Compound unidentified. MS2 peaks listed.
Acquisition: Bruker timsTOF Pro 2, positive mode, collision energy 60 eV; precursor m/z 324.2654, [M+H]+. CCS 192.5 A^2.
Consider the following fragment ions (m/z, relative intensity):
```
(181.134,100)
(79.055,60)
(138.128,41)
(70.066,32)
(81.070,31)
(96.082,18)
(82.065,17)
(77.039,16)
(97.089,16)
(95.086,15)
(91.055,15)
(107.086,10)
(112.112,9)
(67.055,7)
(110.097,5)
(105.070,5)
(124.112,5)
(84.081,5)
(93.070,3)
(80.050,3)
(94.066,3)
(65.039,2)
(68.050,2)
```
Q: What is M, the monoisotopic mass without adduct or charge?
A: 323.2573
Q: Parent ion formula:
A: C18H34N3O2+
Q: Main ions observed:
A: 181.134 C10H17N2O+, 138.128 C9H16N+, 79.055 C6H7+
Q: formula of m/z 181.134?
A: C10H17N2O+
Q: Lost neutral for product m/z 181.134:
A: C8H17NO
Q: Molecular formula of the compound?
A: C18H33N3O2
Q: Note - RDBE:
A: 4
Q: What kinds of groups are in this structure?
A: methoxy, tertiary amine, urea, piperidine
Q: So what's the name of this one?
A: 3-(3-methoxy-2,2,3-trimethylcyclobutyl)-1-{9-methyl-9-azabicyclo[3.3.1]nonan-3-yl}urea
Q: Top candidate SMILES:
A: C1CCC2CC(NC(=O)NC3CC(C)(OC)C3(C)C)CC1N2C
